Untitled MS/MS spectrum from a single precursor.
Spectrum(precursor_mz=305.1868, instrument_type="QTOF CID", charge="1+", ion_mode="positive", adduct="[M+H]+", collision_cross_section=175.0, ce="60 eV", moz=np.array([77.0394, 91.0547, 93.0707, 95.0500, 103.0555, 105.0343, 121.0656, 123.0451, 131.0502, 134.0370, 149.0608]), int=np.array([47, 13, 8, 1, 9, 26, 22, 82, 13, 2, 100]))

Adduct [M+H]+ -> M = 305.1868 - 1.0073 = 304.1795 Da
Formula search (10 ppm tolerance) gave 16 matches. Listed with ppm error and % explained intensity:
C17H24N2O3 +2.7 ppm, 100%
C12H25ClN6O +5.5 ppm, 60%
C11H25N6O2P +6.1 ppm, 57%
C10H21FN8O2 +7.8 ppm, 54%
C17H24N2O3 explains the most fragment signal, so it is taken as the formula (+2.7 ppm, 7 rings plus double bonds).
Peak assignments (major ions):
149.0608 C9H9O2+, loss of C8H16N2O
131.0502 C9H7O+, loss of C8H18N2O2
123.0451 C7H7O2+, loss of C10H18N2O
121.0656 C8H9O+, loss of C9H16N2O2
105.0343 C7H5O+, loss of C10H20N2O2
103.0555 C8H7+, loss of C9H18N2O3
93.0707 C7H9+, loss of C10H16N2O3
91.0547 C7H7+, loss of C10H18N2O3; benzyl/tropylium
77.0394 C6H5+, loss of C11H20N2O3; phenyl
Structural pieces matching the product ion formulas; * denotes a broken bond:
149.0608 *Cc1ccc2c(c1)OCCO2
Annotation: c1cc2c(cc1CNCC1CN(C3CC3)CCO1)OCCO2, C17H24N2O3
